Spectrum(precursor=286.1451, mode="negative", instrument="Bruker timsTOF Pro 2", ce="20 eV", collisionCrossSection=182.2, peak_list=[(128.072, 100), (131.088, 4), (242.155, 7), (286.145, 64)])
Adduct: [M-H]-
Formula: C17H21NO3
Fragments: 242.155 C16H20NO-, 131.088 C10H11-, 128.072 C6H10NO2-
Neutral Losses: CO2 (carbon dioxide) to 242.155
Smiles: O=C(O)C1CCCN(C(=O)C2CCCc3ccccc32)C1
Name: 1-(1,2,3,4-tetrahydronaphthalene-1-carbonyl)piperidine-3-carboxylic acid
